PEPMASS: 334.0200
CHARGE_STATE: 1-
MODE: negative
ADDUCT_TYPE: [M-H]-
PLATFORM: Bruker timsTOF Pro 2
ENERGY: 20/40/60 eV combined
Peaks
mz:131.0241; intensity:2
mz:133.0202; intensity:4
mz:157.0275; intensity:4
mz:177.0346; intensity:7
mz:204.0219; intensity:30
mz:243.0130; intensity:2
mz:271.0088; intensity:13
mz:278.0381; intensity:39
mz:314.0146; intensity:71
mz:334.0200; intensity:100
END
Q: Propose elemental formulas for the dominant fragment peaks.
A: 314.0146 C15H6ClFN3O2-; 278.0381 C15H5FN3O2-; 133.0202 C7H2FN2-
Q: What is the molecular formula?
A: C15H8ClF2N3O2
Q: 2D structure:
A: O=C(Nc1cc2c(=O)[nH]cnc2cc1F)c1cccc(Cl)c1F
Q: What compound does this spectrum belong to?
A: 3-chloro-2-fluoro-N-(7-fluoro-4-oxo-3,4-dihydroquinazolin-6-yl)benzamide
